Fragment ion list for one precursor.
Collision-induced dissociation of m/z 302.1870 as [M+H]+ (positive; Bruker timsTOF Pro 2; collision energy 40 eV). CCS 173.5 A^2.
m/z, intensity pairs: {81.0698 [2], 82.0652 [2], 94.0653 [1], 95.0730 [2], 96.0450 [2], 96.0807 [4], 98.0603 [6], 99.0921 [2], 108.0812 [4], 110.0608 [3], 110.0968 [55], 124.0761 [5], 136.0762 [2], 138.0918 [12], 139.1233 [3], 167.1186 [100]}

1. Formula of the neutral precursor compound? C17H23N3O2
2. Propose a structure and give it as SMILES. CN1CC2C(CCCN2CC(=O)N(C)c2ccccc2)C1=O
